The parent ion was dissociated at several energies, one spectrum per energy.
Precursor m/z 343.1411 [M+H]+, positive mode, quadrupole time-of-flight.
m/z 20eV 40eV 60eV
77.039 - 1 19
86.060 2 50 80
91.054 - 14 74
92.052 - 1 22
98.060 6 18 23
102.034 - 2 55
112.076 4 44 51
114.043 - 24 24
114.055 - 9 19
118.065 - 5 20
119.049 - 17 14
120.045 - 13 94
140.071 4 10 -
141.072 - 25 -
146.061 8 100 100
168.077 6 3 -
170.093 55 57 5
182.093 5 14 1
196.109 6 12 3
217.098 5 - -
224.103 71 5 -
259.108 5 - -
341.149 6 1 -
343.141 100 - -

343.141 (C17H19N4O4+) is most intense at low collision energy but is overtaken by 146.061 (C9H8NO+) at high collision energy.
Assign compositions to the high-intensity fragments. 224.103 C10H14N3O3+, 196.109 C9H14N3O2+, 182.093 C8H12N3O2+, 170.093 C7H12N3O2+, 146.061 C9H8NO+, 140.071 C7H10NO2+, 120.045 C7H6NO+, 119.049 C8H7O+
Assigned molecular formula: C17H18N4O4
Deduced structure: Cc1nnc(C2CN(C(=O)C(C)Oc3ccccc3C#N)CCO2)o1
